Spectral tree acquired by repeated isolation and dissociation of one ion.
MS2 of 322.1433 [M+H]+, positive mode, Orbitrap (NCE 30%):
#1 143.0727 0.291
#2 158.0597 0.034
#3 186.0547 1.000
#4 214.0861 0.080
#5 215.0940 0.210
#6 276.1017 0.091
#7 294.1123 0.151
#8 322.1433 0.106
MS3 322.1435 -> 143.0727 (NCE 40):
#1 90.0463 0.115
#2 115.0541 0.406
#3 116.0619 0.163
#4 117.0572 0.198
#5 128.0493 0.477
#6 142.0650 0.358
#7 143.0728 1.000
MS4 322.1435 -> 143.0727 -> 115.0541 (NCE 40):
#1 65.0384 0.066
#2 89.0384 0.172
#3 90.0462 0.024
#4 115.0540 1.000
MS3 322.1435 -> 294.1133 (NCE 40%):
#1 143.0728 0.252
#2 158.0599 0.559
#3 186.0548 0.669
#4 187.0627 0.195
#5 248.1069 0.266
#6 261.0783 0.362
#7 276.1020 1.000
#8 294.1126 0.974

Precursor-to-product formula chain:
C20H20NO3+ -(C10H11O3)-> C10H9N+ -(CH2N)-> C9H7+
C20H20NO3+ -(C2H4)-> C18H16NO3+
Suggest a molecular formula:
C20H19NO3
Structure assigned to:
ethyl 2-[(2-methylphenoxy)methyl]quinoline-3-carboxylate
Top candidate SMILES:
CCOC(=O)c1cc2ccccc2nc1COc1ccccc1C
